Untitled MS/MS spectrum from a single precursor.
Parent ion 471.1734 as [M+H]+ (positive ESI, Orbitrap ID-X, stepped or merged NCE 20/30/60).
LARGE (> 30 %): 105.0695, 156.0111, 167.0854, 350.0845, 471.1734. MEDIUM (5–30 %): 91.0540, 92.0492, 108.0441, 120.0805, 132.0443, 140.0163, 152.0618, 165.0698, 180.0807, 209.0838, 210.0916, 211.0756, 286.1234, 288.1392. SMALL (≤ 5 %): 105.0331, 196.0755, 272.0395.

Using [M+H]+, the arithmetic 471.1734 - 1.0073 gives 470.1661 Da for M.
Mass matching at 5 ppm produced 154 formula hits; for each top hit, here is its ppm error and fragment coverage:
C28H26N2O3S -0.6 ppm, 100%
C22H25F3N2O6 -0.7 ppm, 96%
C19H28FN6O3PS -0.9 ppm, 100%
C23H27ClN6OS +1.2 ppm, 100%
C20H28ClFN6O2S -1.2 ppm, 99%
Result: C28H26N2O3S (-0.6 ppm, RDBE 17). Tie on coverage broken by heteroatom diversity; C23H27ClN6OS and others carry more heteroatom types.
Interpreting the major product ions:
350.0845 C20H16NO3S+, loss of C8H11N
286.1234 C20H16NO+, loss of C8H11NO2S
180.0807 C13H10N+, loss of C15H17NO3S
167.0854 C13H11+, loss of C15H16N2O3S
156.0111 C6H6NO2S+, loss of C22H21NO
105.0695 C8H9+, loss of C20H18N2O3S
92.0492 C6H6N+, loss of C22H21NO3S
All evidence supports C28H26N2O3S with the connectivity O=C(Nc1ccc(S(=O)(=O)NCCc2ccccc2)cc1)C(c1ccccc1)c1ccccc1.
